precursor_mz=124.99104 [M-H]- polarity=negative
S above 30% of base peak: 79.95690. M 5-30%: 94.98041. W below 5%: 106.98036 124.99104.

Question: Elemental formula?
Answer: C2H6O4S
Question: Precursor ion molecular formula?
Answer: C2H5O4S-
Question: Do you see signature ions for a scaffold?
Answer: 79.95690 = SO3 radical anion
Question: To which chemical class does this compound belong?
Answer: Organic sulfonic acids and derivatives / Organosulfonic acids and derivatives
Question: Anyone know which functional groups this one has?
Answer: alcohol, sulfonic acid
Question: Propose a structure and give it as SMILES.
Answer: S(=O)(=O)(O)CCO
Question: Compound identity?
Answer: Isethionic acid
Question: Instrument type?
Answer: Orbitrap ID-X
Question: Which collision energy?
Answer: NCE 45%
